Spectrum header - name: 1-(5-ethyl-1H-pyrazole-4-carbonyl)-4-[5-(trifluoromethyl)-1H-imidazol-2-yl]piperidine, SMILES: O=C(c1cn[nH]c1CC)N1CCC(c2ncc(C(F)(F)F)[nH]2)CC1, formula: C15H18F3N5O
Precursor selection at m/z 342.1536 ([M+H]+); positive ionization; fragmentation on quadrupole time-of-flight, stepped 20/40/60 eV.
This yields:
strong (>30%): 123.0561 [C6H7N2O+] 220.1063 [C9H13F3N3+]
medium (5-30%): 95.0612 203.0800 [C9H10F3N2+] 218.0910 [C9H11F3N3+] 246.0859 [C10H11F3N3O+] 342.1540 [C15H19F3N5O+]
weak (<5%): 82.0665 [C5H8N+] 108.0327 137.0333 [C4H4F3N2+] 183.0734
CCS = 174.6
